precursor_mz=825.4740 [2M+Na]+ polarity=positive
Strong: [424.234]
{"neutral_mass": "401.2427", "formula": "C21H31N5O3", "rdbe": "9", "instrument": "Bruker timsTOF Pro 2", "collision_energy": "60 eV", "ccs": "295.4"}
